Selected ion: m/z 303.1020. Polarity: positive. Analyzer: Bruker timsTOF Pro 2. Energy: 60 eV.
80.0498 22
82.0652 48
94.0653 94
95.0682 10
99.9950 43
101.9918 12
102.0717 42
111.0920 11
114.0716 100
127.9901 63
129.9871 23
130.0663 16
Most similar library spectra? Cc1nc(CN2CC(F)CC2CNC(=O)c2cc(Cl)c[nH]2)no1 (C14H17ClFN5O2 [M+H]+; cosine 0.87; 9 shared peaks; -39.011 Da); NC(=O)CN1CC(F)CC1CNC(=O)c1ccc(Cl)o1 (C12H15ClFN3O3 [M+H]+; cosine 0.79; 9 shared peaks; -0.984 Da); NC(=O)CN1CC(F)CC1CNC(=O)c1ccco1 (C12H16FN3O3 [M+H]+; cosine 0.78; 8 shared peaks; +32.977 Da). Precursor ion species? [M+H]+. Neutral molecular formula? C12H16ClFN4O2. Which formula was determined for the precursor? C12H17ClFN4O2+. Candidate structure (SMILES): N(CC1CC(F)CN1CC(N)=O)C(=O)c1cc(Cl)c[nH]1.
